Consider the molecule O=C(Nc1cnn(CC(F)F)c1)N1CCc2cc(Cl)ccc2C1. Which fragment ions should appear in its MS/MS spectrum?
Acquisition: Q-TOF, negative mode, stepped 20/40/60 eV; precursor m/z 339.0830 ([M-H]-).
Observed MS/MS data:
strong (>30%): 339.083 [C15H14ClF2N4O-] 192.022 [C10H7ClNO-]
medium (5-30%): 172.033 [C6H4F2N3O-] 164.028 [C9H7ClN-] 146.053 [C5H6F2N3-] 108.021 [C4H2N3O-] 81.034
weak (<5%): 152.026 [C6H3FN3O-] 128.050 [C9H6N-]
Collision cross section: 182.7
